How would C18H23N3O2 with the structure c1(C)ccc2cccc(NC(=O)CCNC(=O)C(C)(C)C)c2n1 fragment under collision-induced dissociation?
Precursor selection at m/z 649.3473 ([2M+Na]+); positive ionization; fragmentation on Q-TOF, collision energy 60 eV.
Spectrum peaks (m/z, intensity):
178.0844 / 14 "C8H13NNaO2+"
181.0745 / 11 "C10H10N2Na+"
336.1687 / 100 "C18H23N3NaO2+"
Ion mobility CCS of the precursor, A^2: 257.5
